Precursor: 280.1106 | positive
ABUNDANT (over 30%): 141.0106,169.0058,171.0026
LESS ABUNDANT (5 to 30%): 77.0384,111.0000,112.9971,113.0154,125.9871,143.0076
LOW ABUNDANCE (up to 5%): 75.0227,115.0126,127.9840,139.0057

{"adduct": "[M+H-H2O]+", "neutral_mass": "297.1132", "formula": "C15H20ClNO3", "diagnostic_ions": "77.0384 = phenyl", "smiles": "COc1cc(C(=O)N2CCCC2C(C)(C)O)ccc1Cl", "name": "2-[1-(4-chloro-3-methoxybenzoyl)pyrrolidin-2-yl]propan-2-ol", "instrument": "Bruker timsTOF Pro 2", "collision_energy": "40 eV", "ccs": "163.8"}
